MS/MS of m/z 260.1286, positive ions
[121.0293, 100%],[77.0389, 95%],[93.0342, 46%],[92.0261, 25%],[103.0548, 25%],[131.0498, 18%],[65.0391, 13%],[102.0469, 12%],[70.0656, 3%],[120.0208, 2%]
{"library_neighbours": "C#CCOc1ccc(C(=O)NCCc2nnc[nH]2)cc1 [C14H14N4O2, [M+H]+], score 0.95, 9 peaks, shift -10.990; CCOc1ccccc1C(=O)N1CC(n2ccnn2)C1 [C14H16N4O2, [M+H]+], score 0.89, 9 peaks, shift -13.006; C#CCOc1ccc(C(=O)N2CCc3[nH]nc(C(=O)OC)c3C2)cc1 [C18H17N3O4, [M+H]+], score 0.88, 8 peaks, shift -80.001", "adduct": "[M+H]+", "neutral_mass": "259.1208", "formula": "C15H17NO3", "fragments": "131.0498 C9H7O+; 121.0293 C7H5O2+; 103.0548 C8H7+; 102.0469 C8H6+; 93.0342 C6H5O+; 92.0261 C6H4O+; 77.0389 C6H5+; 65.0391 C5H5+", "groups": "amide; alcohol; benzene ring; pyrrolidine; alkyne", "smiles": "c1(OCC#C)ccc(C(=O)N2CCCC2CO)cc1", "instrument": "Bruker timsTOF Pro 2", "collision_energy": "60 eV", "ccs": "161.8"}
